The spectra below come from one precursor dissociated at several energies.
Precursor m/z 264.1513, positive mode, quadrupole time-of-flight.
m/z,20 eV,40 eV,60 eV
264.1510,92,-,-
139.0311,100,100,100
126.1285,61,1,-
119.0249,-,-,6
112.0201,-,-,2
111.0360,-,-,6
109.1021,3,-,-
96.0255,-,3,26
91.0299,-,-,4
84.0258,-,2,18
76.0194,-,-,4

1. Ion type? [M+H]+
2. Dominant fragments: 139.0311 C6H4FN2O+; 126.1285 C8H16N+; 96.0255 C5H3FN+
3. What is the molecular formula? C14H18FN3O
4. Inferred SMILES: N1(C(=O)Nc2cncc(F)c2)CC2(CCCCC2)C1
5. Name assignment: N-(5-fluoropyridin-3-yl)-2-azaspiro[3.5]nonane-2-carboxamide
